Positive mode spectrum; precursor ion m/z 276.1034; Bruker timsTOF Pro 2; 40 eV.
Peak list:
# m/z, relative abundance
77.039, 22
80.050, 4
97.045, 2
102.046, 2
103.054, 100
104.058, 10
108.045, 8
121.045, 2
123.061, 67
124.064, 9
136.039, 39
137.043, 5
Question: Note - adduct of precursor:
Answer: [M+H]+
Question: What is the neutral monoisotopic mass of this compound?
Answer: 275.0958
Question: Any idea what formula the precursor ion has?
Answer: C15H15FNO3+
Question: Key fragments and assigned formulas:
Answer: 136.039 C7H6NO2+, 123.061 C8H8F+, 108.045 C6H6NO+, 103.054 C8H7+, 77.039 C6H5+
Question: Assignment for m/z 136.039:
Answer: C7H6NO2+
Question: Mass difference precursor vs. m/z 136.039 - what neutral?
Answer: C8H9FO
Question: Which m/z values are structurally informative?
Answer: 77.039 = phenyl
Question: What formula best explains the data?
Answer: C15H14FNO3
Question: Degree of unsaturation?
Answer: 9
Question: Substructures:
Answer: ester, benzene ring, pyridine, aryl fluoride
Question: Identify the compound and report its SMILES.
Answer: Cc1ccc(C(=O)OCCc2ccc(F)cc2)c(=O)[nH]1
